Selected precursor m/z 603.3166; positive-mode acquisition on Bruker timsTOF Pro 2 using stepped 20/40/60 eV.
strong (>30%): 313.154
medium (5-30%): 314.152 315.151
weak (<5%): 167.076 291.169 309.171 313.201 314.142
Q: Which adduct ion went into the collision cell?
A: [2M+Na]+
Q: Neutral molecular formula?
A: C16H22N2O3
